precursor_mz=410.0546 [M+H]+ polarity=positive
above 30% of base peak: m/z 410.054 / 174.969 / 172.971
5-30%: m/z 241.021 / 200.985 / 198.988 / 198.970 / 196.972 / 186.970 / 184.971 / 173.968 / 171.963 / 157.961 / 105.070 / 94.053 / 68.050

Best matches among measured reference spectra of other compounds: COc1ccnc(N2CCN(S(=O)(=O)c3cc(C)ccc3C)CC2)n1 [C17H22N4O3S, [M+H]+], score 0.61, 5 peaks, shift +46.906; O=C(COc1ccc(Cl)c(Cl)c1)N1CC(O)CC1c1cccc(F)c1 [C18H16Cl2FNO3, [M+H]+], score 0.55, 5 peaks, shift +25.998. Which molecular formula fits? C17H20BrN3O2S. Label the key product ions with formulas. 198.988 C7H8BrN2+; 184.971 C6H6BrN2+; 172.971 C5H6BrN2+; 171.963 C5H5BrN2+; 105.070 C8H9+. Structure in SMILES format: Cc1ccc(S(=O)(=O)N2CCN(c3ccc(Br)cn3)CC2)cc1C. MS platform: Bruker timsTOF Pro 2. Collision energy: stepped 20/40/60 eV. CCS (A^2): 187.5.
